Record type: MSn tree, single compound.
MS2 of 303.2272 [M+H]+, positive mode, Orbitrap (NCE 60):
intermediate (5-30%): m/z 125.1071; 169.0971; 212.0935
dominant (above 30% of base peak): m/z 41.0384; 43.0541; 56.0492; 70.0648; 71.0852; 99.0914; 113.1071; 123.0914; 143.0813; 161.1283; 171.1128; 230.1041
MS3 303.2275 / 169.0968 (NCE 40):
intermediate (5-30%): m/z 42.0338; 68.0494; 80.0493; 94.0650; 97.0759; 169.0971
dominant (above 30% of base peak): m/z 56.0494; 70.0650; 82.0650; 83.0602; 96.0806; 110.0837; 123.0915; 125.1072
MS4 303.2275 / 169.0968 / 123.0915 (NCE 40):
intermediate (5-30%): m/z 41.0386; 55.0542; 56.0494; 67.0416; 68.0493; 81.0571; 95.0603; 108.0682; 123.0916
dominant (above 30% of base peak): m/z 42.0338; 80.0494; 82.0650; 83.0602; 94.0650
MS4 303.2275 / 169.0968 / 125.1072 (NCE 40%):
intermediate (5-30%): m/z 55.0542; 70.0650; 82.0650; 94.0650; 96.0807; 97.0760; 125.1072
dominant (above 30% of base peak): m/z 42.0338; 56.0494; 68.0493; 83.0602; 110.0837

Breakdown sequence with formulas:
C15H31N2O4+, minus C7H18O2 gives C8H13N2O2+, minus CH2O2 gives C7H11N2+
C15H31N2O4+, minus C7H18O2 gives C8H13N2O2+, minus CO2 gives C7H13N2+
formula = C15H30N2O4
smiles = C1CN(CC(O)COC(C)(C)CC)CCN1C(=O)OCC
